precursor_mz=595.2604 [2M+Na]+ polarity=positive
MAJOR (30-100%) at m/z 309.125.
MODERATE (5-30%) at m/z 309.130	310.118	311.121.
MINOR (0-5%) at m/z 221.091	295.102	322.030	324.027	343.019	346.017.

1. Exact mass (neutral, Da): 286.1351
2. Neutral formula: C13H22N2O3S
3. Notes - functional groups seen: sulfone, urea, alkyne
4. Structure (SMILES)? C#CC(NC(=O)NCC1CCS(=O)(=O)CC1)C(C)C
5. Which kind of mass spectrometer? Bruker timsTOF Pro 2
6. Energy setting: 40 eV
7. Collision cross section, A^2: 235.1
